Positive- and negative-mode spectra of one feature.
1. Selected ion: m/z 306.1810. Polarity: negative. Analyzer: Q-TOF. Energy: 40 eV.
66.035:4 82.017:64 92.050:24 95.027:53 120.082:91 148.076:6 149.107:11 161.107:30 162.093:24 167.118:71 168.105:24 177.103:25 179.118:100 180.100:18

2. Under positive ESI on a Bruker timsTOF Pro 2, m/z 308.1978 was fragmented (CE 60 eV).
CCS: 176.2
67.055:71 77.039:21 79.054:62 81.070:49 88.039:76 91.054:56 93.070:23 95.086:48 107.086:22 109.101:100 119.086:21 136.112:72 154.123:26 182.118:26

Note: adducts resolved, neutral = 307.1883 from 306.1810 as [M-H]-, 307.1905 from 308.1978 as [M+H]+.
Q: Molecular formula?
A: C16H25N3O3
Q: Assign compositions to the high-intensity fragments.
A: from the [M+H]+ precursor, 136.112 C9H14N+, 109.101 C8H13+, 88.039 C3H6NO2+, 79.054 C6H7+, 67.055 C5H7+
Q: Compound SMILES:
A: CC(C)Cc1noc(CN2C(C(=O)O)CC3CCCCC32)n1
